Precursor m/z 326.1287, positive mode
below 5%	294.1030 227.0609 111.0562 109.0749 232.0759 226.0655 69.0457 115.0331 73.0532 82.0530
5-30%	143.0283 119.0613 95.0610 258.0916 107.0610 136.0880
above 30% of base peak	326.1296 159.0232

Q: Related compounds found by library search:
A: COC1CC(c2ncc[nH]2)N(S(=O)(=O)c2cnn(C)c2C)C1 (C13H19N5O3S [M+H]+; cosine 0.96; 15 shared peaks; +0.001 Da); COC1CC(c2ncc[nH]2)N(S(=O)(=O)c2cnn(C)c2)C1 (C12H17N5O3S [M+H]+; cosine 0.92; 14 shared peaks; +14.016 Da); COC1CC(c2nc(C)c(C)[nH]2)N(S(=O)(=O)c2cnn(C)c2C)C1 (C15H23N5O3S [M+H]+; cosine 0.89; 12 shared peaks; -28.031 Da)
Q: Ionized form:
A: [M+H]+
Q: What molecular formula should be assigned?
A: C13H19N5O3S
Q: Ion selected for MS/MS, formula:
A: C13H20N5O3S+
Q: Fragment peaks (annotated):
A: 294.1030 C12H16N5O2S+; 258.0916 C10H16N3O3S+; 143.0283 C5H7N2OS+; 136.0880 C7H10N3+; 119.0613 C7H7N2+; 107.0610 C6H7N2+; 95.0610 C5H7N2+
Q: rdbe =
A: 7
Q: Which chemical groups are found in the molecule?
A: methoxy; sulfonamide; pyrrolidine; imidazole; pyrazole
Q: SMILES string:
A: COC1CC(c2ncc[nH]2)N(S(=O)(=O)c2cn(C)nc2C)C1
Q: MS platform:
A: Bruker timsTOF Pro 2
Q: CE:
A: 20/40/60 eV combined
Q: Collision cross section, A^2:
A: 169.7
